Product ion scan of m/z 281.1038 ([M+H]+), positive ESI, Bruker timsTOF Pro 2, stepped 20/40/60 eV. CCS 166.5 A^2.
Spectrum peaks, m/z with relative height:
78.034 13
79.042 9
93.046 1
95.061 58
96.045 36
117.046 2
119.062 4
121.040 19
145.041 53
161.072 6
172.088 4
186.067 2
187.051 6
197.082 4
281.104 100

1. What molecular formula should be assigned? C15H12N4O2
2. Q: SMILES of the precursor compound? Cc1onc(-c2ccncc2)c1C(=O)Nc1ccncc1
3. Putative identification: 5-methyl-N,3-bis(pyridin-4-yl)-1,2-oxazole-4-carboxamide
